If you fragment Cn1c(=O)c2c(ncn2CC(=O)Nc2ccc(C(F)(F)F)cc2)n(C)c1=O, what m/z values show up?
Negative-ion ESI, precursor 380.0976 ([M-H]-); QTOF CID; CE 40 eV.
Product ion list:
strong (>30%): 179.058 [C7H7N4O2-]
medium (5-30%): 136.052 164.034
weak (<5%): 79.030 122.037 193.073 [C8H9N4O2-]
Ion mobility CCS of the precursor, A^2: 187.4
